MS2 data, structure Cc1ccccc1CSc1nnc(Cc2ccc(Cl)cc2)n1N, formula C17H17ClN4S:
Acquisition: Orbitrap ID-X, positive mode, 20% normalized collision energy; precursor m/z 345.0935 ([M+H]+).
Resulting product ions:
105.070(100); 345.093(74); 241.031(17); 253.031(6)
